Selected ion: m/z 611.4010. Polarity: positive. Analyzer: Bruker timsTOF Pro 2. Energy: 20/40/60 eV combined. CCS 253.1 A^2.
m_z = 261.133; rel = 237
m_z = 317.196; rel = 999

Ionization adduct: [2M+Na]+. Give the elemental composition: C15H26N4O2. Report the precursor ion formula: C30H52N8NaO4+. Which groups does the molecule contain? amide. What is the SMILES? CCC1OCCCC1C(=O)NCc1ncnn1C(C)(C)C.
